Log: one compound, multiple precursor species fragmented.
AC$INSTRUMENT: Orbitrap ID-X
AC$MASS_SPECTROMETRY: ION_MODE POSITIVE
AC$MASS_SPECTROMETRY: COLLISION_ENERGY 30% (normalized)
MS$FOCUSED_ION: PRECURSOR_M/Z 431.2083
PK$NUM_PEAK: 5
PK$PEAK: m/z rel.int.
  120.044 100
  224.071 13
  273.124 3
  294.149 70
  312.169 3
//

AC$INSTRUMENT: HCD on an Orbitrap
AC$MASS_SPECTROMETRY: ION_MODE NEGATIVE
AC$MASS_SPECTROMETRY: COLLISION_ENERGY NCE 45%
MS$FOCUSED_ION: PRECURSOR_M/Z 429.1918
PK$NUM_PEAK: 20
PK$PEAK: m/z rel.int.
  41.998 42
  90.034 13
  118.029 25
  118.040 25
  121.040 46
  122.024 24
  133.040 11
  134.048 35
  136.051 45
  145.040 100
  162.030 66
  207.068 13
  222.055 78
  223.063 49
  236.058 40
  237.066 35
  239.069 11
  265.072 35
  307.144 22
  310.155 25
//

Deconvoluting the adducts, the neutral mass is 430.2010 from 431.2083 as [M+H]+, 430.1991 from 429.1918 as [M-H]-.
formula: C25H26N4O3
fragments: from the [M+H]+ precursor, 294.149 C19H20NO2+, 224.071 C14H10NO2+, 120.044 C7H6NO+
smiles: CCCCCOc1ccc(C2Nc3ccccc3C(=O)N2NC(=O)c2ccncc2)cc1
